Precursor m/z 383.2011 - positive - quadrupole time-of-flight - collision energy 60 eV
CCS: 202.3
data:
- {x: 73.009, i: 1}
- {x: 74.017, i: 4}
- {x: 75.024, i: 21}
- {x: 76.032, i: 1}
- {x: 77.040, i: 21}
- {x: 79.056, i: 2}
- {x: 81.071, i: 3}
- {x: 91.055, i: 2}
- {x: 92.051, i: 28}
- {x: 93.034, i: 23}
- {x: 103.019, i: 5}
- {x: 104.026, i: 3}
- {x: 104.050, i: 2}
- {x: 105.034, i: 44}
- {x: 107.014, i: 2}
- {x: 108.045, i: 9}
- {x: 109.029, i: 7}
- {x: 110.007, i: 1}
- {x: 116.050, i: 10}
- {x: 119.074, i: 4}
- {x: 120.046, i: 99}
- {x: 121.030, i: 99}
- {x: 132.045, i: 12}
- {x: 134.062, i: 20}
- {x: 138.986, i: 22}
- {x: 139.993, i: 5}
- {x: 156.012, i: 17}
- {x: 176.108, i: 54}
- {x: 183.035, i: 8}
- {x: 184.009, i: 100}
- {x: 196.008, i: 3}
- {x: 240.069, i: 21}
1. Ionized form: [M+H]+
2. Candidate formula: C19H30N2O4S
3. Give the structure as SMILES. CCCC1(O)CCN(C(=O)c2ccc(S(=O)(=O)NC(C)CC)cc2)CC1
4. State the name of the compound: N-(butan-2-yl)-4-(4-hydroxy-4-propylpiperidine-1-carbonyl)benzene-1-sulfonamide
